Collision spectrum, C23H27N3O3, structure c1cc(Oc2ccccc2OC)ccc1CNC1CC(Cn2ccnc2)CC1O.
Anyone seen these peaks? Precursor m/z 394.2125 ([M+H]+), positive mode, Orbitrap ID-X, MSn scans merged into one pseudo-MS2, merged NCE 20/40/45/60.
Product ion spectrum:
m/z | intensité | attribution
51.023 | 0.045 | C4H3+
69.045 | 0.071 | C3H5N2+
77.039 | 0.204 | C6H5+
79.054 | 0.027 | C6H7+
91.054 | 0.040 | C7H7+
92.026 | 0.096 | C6H4O+
95.049 | 0.170 | C6H7O+
105.045 | 0.027 | C6H5N2+
115.054 | 0.149 | C9H7+
141.070 | 0.225 | C11H9+
142.078 | 0.082 | C11H10+
169.065 | 0.100 | C12H9O+
170.073 | 0.198 | C12H10O+
185.096 | 0.114 | C13H13O+
197.060 | 0.092 | C13H9O2+
198.068 | 0.222 | C13H10O2+
213.091 | 1.000 | C14H13O2+
394.212 | 0.144 | C23H28N3O3+
